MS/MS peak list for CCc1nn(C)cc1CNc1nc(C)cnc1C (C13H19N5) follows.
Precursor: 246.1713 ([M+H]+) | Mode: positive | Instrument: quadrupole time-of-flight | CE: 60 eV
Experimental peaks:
'124.089' '31'; '123.092' '100'; '108.069' '38'; '107.061' '27'; '97.076' '27'; '95.060' '52'; '82.065' '28'; '80.050' '39'.
